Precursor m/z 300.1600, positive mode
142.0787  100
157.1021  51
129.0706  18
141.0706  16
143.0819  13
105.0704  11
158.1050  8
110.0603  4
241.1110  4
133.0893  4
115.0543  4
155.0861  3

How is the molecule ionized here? [M+H]+. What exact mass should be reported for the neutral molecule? 299.1521. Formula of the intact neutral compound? C18H21NO3. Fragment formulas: 157.1021 C12H13+; 142.0787 C11H10+; 141.0706 C11H9+; 129.0706 C10H9+; 105.0704 C8H9+. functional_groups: carboxylic acid, amide, benzene ring, piperidine, pyrrolidine. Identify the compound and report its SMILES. Cc1ccc(C23CC2CN(C(=O)C2CCC2C(=O)O)C3)cc1. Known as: rac-(1R,2S)-2-[1-(4-methylphenyl)-3-azabicyclo[3.1.0]hexane-3-carbonyl]cyclobutane-1-carboxylic acid. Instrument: Bruker timsTOF Pro 2. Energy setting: 40 eV. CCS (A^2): 174.9.
